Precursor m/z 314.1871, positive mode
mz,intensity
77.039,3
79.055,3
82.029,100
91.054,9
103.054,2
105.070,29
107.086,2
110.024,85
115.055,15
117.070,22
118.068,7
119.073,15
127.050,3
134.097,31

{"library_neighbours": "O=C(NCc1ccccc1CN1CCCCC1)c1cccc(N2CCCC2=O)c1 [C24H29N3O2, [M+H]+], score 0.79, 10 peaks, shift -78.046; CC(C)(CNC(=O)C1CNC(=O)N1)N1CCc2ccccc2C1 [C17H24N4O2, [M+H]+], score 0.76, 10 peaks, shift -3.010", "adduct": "[M+H]+", "candidate_formulas": "C13H26F3N3S (-0.4 ppm), C9H25FN7O2P (+2.2 ppm), C18H23N3O2 (+2.5 ppm), C17H28ClNO2 (-3.3 ppm), C15H27ClF3N (+4.5 ppm); 25 CHNOPSFCl formulas within 10 ppm", "formula": "C18H23N3O2", "precursor_ion": "C18H24N3O2+", "fragments": "134.097 C9H12N+; 117.070 C9H9+; 110.024 C5H4NO2+; 105.070 C8H9+; 82.029 C4H4NO+", "smiles": "Cc1cc(C(=O)NCC(C)(C)N2CCc3ccccc3C2)on1", "instrument": "Bruker timsTOF Pro 2", "collision_energy": "60 eV", "ccs": "177.0"}
